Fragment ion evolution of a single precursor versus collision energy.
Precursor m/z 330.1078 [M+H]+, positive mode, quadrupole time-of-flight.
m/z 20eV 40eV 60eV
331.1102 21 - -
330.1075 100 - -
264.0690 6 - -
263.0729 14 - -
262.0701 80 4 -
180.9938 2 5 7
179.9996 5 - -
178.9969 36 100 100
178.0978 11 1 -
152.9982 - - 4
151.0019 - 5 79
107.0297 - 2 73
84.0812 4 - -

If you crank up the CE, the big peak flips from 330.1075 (C17H17FN3OS+) to 178.9969 (C9H4FOS+).
fragments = 262.0701 C14H13FNOS+, 178.9969 C9H4FOS+, 178.0978 C9H12N3O+, 151.0019 C8H4FS+
formula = C17H16FN3OS
smiles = O=C(c1cc2cc(F)ccc2s1)N1CCCC(n2cccn2)C1
